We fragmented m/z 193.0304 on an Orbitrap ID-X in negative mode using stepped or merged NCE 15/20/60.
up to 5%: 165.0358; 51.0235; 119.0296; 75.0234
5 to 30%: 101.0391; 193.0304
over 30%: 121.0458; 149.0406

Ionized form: [M-H]-. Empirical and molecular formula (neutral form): C10H7FO3. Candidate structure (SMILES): Cc1c(C(=O)O)oc2c(F)cccc12.
